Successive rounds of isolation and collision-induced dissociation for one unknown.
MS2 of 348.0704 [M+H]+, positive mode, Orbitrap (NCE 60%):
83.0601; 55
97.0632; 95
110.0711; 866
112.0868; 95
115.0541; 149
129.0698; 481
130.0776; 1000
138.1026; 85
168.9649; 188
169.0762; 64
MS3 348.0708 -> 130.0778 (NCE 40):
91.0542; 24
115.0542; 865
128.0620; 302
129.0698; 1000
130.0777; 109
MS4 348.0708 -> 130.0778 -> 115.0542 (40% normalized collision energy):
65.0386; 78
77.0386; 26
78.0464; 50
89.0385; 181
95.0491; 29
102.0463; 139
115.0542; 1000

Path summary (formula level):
C16H19BrN3O+ -(C6H9BrN3O)-> C10H10+ -(CH3)-> C9H7+
formula: C16H18BrN3O
smiles: CN(C(=O)C1(Cc2ccccc2Br)CC1)c1ccn(C)n1
